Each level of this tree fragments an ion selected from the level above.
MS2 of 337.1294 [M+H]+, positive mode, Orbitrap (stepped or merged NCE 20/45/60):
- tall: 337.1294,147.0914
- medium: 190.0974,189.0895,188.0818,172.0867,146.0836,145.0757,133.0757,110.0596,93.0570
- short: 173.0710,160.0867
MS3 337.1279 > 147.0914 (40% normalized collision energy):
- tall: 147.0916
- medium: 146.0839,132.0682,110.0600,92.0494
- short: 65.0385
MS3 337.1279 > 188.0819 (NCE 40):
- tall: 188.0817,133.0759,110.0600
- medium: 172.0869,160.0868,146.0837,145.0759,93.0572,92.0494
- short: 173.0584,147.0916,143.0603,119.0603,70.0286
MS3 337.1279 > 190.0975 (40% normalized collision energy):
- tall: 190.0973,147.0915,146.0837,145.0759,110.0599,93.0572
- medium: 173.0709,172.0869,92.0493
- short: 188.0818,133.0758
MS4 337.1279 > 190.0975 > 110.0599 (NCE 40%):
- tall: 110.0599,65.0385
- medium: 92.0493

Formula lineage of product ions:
C18H17N4O3+ -(C9H6N2O3)-> C9H11N2+
C18H17N4O3+ -(C8H7NO2)-> C10H10N3O+
C18H17N4O3+ -(C8H5NO2)-> C10H12N3O+
FORMULA: C18H16N4O3
SMILES: Cc1ccn2c(C(=O)NN=Cc3ccc4c(c3)OCO4)c(C)nc2c1
